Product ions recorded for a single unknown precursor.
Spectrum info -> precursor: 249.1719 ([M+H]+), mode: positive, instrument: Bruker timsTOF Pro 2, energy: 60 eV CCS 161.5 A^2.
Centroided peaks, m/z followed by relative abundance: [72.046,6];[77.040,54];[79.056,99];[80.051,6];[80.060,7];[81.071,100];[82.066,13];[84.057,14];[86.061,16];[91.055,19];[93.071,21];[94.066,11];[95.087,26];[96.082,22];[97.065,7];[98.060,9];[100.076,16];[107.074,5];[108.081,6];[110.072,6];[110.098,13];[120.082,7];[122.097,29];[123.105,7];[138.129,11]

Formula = C13H20N4O
Smiles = Cn1nncc1C(=O)N1CCCC1C1CCCC1
